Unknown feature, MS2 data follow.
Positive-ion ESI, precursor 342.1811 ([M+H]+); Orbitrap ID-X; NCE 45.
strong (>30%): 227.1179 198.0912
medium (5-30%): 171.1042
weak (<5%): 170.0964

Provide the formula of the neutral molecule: C19H23N3O3
Predicted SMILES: CCc1nc2ccccc2c(C(=O)NCC(=O)N2CCOCC2)c1C
